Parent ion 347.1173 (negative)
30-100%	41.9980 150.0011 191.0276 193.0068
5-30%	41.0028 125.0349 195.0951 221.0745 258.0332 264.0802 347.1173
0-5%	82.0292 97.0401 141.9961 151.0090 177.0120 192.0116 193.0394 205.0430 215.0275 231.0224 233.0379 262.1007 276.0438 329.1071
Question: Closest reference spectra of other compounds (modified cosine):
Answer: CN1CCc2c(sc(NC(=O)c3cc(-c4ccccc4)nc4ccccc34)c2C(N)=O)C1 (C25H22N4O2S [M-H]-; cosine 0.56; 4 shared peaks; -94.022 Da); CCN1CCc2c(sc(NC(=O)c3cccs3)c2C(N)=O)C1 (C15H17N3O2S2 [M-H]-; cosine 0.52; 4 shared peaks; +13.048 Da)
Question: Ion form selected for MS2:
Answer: [M-H]-
Question: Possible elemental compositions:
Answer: C17H13FN8 (-0.4 ppm), C12H24F3N2O2PS (-0.7 ppm), C16H20N4O3S (-3.0 ppm), C15H25Cl2F3O (+3.2 ppm); 43 CHNOPSFCl formulas within 5 ppm
Question: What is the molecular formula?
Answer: C16H20N4O3S
Question: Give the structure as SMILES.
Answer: Cc1cc(C(=O)Nc2sc3c(c2C(N)=O)CCN(C(C)C)C3)no1
Question: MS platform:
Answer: Orbitrap ID-X
Question: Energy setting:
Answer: NCE 45%
